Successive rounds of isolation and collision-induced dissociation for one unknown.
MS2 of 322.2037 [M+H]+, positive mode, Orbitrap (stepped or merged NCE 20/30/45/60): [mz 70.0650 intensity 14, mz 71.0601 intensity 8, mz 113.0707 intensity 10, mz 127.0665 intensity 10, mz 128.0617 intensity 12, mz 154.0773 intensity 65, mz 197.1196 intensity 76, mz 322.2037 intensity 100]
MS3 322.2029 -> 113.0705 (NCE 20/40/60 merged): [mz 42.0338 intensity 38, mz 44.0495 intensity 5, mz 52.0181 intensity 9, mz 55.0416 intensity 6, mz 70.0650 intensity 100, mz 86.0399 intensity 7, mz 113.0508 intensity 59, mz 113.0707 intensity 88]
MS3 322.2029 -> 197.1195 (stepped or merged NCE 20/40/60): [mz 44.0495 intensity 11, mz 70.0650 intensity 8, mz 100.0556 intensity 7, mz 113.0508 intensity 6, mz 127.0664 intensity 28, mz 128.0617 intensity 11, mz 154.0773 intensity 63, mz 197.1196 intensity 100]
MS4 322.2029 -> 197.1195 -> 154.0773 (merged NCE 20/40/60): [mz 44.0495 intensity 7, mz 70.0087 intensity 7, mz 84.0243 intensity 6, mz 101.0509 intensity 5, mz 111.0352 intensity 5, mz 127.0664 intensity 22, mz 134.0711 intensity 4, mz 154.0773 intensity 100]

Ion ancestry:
C16H25FN5O+ -(C11H16FN3)-> C5H9N2O+
C16H25FN5O+ -(C7H11NO)-> C9H14FN4+ -(C2H5N)-> C7H9FN3+
Which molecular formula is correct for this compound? C16H24FN5O. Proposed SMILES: Cc1ncnc(N2CCN(C(=O)NC3CCCCC3)CC2)c1F. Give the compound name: N-Cyclohexyl-4-(5-fluoro-6-methylpyrimidin-4-yl)piperazine-1-carboxamide.
